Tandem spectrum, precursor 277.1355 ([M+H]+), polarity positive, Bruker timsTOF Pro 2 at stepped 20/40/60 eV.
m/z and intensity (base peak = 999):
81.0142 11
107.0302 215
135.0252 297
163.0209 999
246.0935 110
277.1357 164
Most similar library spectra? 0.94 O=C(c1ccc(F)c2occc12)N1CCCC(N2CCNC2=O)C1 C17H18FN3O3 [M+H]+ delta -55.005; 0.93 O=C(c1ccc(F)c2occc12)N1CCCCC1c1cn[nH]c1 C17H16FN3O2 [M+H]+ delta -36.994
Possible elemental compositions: C12H18F2N2O3 (-1.2 ppm), C15H17FN2O2 (+3.0 ppm), C10H18ClFN6 (+6.1 ppm); 19 CHNOPSFCl formulas within 10 ppm
Which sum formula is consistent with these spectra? C15H17FN2O2
Annotate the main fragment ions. 246.0935 C14H13FNO2+; 163.0209 C9H4FO2+; 135.0252 C8H4FO+; 107.0302 C7H4F+
Structure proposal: CNC1CCN(C(=O)c2ccc(F)c3occc23)CC1
Compound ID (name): 1-(7-fluoro-1-benzofuran-4-carbonyl)-N-methylpiperidin-4-amine
